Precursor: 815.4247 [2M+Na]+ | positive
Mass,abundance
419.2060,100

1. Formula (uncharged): C22H28N4O3
2. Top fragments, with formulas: 419.2060 C22H28N4NaO3+
3. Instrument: Bruker timsTOF Pro 2
4. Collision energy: stepped 20/40/60 eV
5. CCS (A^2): 281.4
